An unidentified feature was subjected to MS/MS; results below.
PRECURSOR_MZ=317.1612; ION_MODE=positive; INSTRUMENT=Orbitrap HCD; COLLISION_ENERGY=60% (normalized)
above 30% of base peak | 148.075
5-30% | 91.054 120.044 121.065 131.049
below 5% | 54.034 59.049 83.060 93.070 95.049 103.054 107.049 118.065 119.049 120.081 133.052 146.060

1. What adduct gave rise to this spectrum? [M+H]+
2. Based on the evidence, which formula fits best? C16H20N4O3
3. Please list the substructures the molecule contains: amide; methoxy; secondary amine; benzene ring; pyrazole
4. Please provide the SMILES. COCCn1cc(NC(=O)C2NCCOc3ccccc32)cn1
